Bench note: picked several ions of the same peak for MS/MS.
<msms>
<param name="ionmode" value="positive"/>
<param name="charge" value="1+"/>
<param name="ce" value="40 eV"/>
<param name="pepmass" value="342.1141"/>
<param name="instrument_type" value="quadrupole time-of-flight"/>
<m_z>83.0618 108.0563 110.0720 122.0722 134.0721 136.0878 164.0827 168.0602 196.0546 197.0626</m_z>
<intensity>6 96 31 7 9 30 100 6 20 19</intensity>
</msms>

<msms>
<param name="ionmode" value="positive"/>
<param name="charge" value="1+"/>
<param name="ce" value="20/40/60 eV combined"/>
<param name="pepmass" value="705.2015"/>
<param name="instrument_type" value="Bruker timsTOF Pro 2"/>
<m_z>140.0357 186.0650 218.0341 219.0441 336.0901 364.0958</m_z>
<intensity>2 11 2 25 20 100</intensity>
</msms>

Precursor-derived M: 341.1068 from 342.1141 as [M+H]+, 341.1061 from 705.2015 as [2M+Na]+.
Formula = C15H15N7OS
Fragments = from the [2M+Na]+ precursor, 364.0958 C15H15N7NaOS+
Name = 1-(1-methyl-1H-pyrazol-4-yl)-3-[(1-phenyl-1H-1,2,3,4-tetrazol-5-yl)sulfanyl]pyrrolidin-2-one
Smiles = Cn1cc(N2CCC(Sc3nnnn3-c3ccccc3)C2=O)cn1
